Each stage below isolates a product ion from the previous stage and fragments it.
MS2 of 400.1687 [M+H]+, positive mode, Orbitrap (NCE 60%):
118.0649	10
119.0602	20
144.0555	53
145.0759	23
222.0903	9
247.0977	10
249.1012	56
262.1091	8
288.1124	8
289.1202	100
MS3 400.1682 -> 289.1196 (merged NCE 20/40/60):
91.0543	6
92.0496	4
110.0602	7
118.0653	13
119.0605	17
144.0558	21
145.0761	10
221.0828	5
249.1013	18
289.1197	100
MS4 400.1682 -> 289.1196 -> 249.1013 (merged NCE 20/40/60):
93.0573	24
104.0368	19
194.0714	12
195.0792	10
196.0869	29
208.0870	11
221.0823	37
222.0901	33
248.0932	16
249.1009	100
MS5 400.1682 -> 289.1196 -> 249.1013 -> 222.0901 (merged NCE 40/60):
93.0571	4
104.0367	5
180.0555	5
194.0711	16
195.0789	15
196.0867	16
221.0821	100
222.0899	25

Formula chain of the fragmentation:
C22H19FN7+ -(C6H6FN)-> C16H13N6+ -(C2H2N)-> C14H11N5+ -(CHN)-> C13H10N4+
Formula	C22H18FN7
Smiles	Cc1cccc(-c2[nH]c(CNc3ccccc3F)nc2-c2ccc3ncnn3c2)n1
Name	vactosertib
